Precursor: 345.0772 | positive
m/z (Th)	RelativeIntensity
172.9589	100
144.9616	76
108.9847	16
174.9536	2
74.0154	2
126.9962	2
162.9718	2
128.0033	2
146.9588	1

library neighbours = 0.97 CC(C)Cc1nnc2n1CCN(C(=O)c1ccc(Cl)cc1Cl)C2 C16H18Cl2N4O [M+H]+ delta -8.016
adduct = [M+H]+
formula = C15H18Cl2N2O3
fragments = 144.9616 C6H3Cl2+; 108.9847 C6H2Cl+
groups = carboxylic acid; amide; tertiary amine; benzene ring; piperazine; aryl chloride
smiles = O=C(O)CCCN1CCN(C(=O)c2ccc(Cl)cc2Cl)CC1
instrument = Bruker timsTOF Pro 2
collision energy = 60 eV
ccs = 180.4
